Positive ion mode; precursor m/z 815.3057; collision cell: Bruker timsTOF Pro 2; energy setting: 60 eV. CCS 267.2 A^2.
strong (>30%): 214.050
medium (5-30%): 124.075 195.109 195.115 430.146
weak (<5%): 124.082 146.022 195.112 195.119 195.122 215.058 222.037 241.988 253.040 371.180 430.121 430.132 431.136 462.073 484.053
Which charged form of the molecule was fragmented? [2M+H]+. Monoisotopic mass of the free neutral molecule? 407.1481. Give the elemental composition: C22H21N3O5. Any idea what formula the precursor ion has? C44H43N6O10+. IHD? 14. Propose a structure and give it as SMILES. c1(C(=O)NC(C)C(=O)Nc2ccc(OC)cc2)ccccc1NC(=O)c1ccco1.
